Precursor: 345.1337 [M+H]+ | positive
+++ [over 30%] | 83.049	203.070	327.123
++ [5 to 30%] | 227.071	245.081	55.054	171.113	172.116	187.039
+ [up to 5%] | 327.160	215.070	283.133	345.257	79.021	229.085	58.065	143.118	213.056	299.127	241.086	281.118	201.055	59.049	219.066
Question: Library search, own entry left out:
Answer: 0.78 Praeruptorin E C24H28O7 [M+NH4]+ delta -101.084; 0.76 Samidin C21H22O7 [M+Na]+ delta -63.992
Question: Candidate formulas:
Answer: C12H26ClN2O5P (-1.1 ppm), C19H20O6 (+1.3 ppm), C14H23F3O4S (-1.4 ppm); 36 CHNOPSFCl formulas within 5 ppm
Question: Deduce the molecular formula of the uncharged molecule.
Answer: C19H20O6
Question: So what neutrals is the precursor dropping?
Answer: H2O (water) to 327.123
Question: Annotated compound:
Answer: Qianhucoumarin A
Question: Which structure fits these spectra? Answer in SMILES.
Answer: OC1C(OC(=O)C(C)=CC)c2c(ccc3ccc(=O)oc23)OC1(C)C
Question: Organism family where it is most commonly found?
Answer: Apiaceae
Question: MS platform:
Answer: Orbitrap ID-X
Question: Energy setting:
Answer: 15% (normalized)
